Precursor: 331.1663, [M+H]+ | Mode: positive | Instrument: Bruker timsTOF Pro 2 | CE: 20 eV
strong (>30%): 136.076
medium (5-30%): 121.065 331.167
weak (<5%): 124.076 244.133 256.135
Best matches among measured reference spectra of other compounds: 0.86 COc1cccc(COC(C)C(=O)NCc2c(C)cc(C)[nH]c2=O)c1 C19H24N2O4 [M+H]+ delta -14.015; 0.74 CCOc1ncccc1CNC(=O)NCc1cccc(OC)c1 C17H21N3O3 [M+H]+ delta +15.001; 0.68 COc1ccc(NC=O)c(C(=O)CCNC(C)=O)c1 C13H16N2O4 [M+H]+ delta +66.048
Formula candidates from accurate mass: C15H23FN2O5 (-0.2 ppm), C18H22N2O4 (+3.2 ppm), C11H27FN4O2S2 (+9.3 ppm), C12H27ClN2O6 (+9.9 ppm); 48 CHNOPSFCl formulas within 10 ppm
So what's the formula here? C18H22N2O4
Annotate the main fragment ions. 136.076 C8H10NO+; 124.076 C7H10NO+; 121.065 C8H9O+
Deduced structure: COc1cccc(COCC(=O)NCc2c(C)cc(C)[nH]c2=O)c1
What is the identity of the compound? N-[(4,6-dimethyl-2-oxo-1,2-dihydropyridin-3-yl)methyl]-2-[(3-methoxyphenyl)methoxy]acetamide
